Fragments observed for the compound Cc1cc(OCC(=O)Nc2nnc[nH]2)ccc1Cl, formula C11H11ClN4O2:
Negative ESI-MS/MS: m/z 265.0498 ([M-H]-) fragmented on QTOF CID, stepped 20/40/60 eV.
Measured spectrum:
83.0363(5) [C2H3N4-]
93.0211(5) [C3HN4-]
109.0157(12) [C3HN4O-]
123.0309(68) [C4H3N4O-]
141.0112(100) [C7H6ClO-]
165.0220(10)
181.0062(2) [C9H6ClO2-]
207.0443(90) [C9H8ClN4-]
222.0444(2)
265.0506(68) [C11H10ClN4O2-]
